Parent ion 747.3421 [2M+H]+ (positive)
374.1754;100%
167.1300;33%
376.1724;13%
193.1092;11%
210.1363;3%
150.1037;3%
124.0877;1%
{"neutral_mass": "373.1669", "formula": "C19H24ClN5O", "smiles": "CC(NC(=O)NC1CCCc2ccc(Cl)cc21)c1nnc2n1CCCC2", "instrument": "Bruker timsTOF Pro 2", "collision_energy": "40 eV", "ccs": "259.7"}
